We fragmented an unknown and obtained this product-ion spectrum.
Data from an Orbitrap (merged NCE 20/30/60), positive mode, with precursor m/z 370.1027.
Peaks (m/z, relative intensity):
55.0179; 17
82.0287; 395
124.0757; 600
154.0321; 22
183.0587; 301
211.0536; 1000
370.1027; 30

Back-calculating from [M+H]+, 370.1027 - 1.0073 yields a neutral mass of 369.0954 Da.
63 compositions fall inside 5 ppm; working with C16H17F2N3O3S (-1.2 ppm; RDBE 9).
Observed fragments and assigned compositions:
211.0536 C9H11N2O2S+, loss of C7H7F2NO
183.0587 C8H11N2OS+, loss of C8H7F2NO2
124.0757 C7H10NO+, loss of C9H8F2N2O2S
Cleaved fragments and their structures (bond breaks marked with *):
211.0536 *C(=O)CSc1nc(CCC)cc(=O)[nH]1
183.0587 *CSc1nc(CCC)cc(=O)[nH]1
Final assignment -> MMP-9-IN-1, C16H17F2N3O3S, CCCc1cc(=O)[nH]c(SCC(=O)Nc2ccc(OC(F)F)cc2)n1
Compound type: Benzenoids > Benzene and substituted derivatives > Anilides
